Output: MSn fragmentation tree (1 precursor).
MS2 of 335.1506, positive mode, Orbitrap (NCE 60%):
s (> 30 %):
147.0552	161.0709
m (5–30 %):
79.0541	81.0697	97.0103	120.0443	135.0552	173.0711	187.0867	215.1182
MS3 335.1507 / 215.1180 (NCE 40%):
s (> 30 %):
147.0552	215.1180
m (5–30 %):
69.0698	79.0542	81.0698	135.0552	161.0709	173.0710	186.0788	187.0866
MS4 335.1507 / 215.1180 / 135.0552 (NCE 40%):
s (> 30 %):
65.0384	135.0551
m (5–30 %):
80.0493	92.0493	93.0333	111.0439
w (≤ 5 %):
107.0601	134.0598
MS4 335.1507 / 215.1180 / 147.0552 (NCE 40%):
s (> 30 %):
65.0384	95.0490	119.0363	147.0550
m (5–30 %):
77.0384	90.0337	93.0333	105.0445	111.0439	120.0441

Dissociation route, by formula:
C19H19N4O2+, minus C6H4N2O gives C13H15N2O+, minus C6H8 gives C7H7N2O+
C19H19N4O2+, minus C6H4N2O gives C13H15N2O+, minus C5H8 gives C8H7N2O+
Name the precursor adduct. [M+H]+. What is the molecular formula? C19H18N4O2. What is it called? 2-{[1-(1,3-benzoxazol-2-yl)piperidin-4-yl]methoxy}pyridine-4-carbonitrile. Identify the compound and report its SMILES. N#Cc1ccnc(OCC2CCN(c3nc4ccccc4o3)CC2)c1.
